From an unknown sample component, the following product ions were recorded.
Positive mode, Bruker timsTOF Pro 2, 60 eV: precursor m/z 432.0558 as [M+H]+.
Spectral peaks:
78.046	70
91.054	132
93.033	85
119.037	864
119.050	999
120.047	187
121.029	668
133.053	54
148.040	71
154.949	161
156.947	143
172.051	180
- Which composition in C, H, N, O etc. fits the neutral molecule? C19H18BrN3O4
- Does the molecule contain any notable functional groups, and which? amide, benzene ring, aryl bromide
- Which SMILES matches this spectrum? c1cc(Br)ccc1OCC(=O)Nc1nonc1-c1ccc(OC(C)C)cc1
